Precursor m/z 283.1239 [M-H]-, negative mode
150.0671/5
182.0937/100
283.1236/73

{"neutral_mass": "284.1307", "formula": "C12H20N4O2S", "precursor_ion": "C12H19N4O2S-", "groups": "methoxy, carbamate, piperidine", "smiles": "COC(=O)N1CCCC(Nc2nc(C(C)C)ns2)C1", "name": "methyl 3-{[3-(propan-2-yl)-1,2,4-thiadiazol-5-yl]amino}piperidine-1-carboxylate", "instrument": "Bruker timsTOF Pro 2", "collision_energy": "20 eV", "ccs": "169.5"}
